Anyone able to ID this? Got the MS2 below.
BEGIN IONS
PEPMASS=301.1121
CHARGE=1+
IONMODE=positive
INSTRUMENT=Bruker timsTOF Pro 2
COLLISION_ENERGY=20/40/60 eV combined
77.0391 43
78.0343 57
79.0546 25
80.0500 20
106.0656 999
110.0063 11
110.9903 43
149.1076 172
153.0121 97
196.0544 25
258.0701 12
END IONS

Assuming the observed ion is [M+H]+, M is 301.1121 - 1.0073 = 300.1048 Da.
Formula: C15H16N4OS, +1.1 ppm, RDBE 10 (one of 40 candidates at 10 ppm).
Fragment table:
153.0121 C6H5N2OS+, loss of C9H12N2
149.1076 C9H13N2+, loss of C6H4N2OS
106.0656 C7H8N+, loss of C8H9N3OS
78.0343 C5H4N+, loss of C10H13N3OS
77.0391 C6H5+, loss of C9H12N4OS
These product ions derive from CC(c1cccnc1)N(C)Cc1nnc(-c2cccs2)o1, molecular formula C15H16N4OS.
